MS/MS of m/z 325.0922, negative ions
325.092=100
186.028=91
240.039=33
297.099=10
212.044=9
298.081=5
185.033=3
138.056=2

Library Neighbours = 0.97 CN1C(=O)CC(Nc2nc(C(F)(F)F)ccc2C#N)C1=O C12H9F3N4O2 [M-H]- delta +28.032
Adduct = [M-H]-
Formula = C14H13F3N4O2
Neutral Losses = CO (carbon monoxide) to 297.099
Smiles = CC(C)N1C(=O)CC(Nc2nc(C(F)(F)F)ccc2C#N)C1=O
Instrument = Bruker timsTOF Pro 2
Collision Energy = 20 eV
Ccs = 170.3
